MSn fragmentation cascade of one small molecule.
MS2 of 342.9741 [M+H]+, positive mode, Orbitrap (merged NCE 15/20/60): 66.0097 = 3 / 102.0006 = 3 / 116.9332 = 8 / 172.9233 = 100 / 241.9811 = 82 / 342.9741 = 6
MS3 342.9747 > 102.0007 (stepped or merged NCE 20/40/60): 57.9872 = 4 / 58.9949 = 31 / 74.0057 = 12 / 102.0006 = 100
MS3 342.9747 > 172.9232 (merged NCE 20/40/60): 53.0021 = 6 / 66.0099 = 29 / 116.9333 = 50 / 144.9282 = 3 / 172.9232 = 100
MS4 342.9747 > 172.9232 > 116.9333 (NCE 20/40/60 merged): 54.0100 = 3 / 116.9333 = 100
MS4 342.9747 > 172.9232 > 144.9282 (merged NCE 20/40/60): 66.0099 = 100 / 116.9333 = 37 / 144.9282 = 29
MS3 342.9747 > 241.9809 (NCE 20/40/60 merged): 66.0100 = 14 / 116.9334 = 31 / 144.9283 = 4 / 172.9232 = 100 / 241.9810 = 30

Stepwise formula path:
C12H12BrN2O3S+ -(C9H8BrNO2)-> C3H4NOS+
C12H12BrN2O3S+ -(C7H10N2OS)-> C5H2BrO2+ -(C2O2)-> C3H2Br+
C12H12BrN2O3S+ -(C7H10N2OS)-> C5H2BrO2+ -(CO)-> C4H2BrO+
C12H12BrN2O3S+ -(C3H3NOS)-> C9H9BrNO2+
Molecular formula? C12H11BrN2O3S
In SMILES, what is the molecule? O=C(c1ccc(Br)o1)N1CCC(Oc2nccs2)C1
